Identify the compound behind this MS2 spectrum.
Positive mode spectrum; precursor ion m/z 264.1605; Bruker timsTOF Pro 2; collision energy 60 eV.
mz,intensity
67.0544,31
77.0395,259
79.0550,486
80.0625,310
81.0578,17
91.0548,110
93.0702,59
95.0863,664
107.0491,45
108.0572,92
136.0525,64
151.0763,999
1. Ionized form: [M+H]+
2. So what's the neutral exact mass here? 263.1521
3. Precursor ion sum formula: C15H22NO3+
4. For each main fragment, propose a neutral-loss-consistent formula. 151.0763 C9H11O2+; 95.0863 C7H11+; 79.0550 C6H7+
5. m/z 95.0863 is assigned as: C7H11+
6. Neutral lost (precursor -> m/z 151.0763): C6H11NO
7. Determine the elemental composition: C15H21NO3
8. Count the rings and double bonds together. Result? 6
9. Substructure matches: amide; furan
10. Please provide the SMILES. C=CC1OCCC1NC(=O)c1cc(CC)c(CC)o1
11. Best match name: rac-N-[(2R,3S)-2-ethenyloxolan-3-yl]-4,5-diethylfuran-2-carboxamide
